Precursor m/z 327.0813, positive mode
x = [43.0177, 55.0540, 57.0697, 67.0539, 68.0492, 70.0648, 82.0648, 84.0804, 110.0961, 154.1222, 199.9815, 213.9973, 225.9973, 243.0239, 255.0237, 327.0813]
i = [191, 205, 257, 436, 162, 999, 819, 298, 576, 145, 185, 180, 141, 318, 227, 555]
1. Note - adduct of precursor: [M+H]+
2. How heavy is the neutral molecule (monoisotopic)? 326.0742
3. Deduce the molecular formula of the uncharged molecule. C13H19BrN4O
4. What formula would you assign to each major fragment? 255.0237 C9H12BrN4+, 243.0239 C8H12BrN4+, 110.0961 C7H12N+, 84.0804 C5H10N+, 82.0648 C5H8N+, 70.0648 C4H8N+, 67.0539 C5H7+, 57.0697 C4H9+
5. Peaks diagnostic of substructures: 70.0648 = pyrrolinium (proline/pyrrolidine immonium), 57.0697 = butyl cation
6. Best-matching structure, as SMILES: Brc1cnc(NC2CCN(C3CCOCC3)C2)nc1
7. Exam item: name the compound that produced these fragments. 5-bromo-N-[1-(oxan-4-yl)pyrrolidin-3-yl]pyrimidin-2-amine
8. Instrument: Orbitrap ID-X
9. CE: NCE 45%
